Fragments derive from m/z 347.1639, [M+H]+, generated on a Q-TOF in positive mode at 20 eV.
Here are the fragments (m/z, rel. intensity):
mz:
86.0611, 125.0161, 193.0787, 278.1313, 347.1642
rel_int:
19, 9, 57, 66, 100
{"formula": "C18H23ClN4O", "smiles": "CN(C(=O)CCn1cncn1)C(c1ccc(Cl)cc1)C1CCCC1"}
